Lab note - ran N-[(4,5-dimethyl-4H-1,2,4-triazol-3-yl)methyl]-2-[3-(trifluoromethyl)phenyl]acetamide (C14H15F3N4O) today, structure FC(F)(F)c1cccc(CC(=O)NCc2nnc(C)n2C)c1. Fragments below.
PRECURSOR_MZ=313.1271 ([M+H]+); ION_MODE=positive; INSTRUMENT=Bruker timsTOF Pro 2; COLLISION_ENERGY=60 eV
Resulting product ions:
235.0930 3
220.0674 2
167.0310 57 C9H5F2O+
159.0421 67 C8H6F3+
147.0359 5
141.0515 26 C8H7F2+
139.0354 14 C8H5F2+
127.0981 3 C5H11N4+
119.0295 27 C8H4F+
111.0670 7 C4H7N4+
110.0715 37 C5H8N3+
109.0452 31 C7H6F+
101.0395 2
99.0234 5 C8H3+
98.0717 100 C4H8N3+
91.0547 6 C7H7+
Ion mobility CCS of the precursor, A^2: 163.2
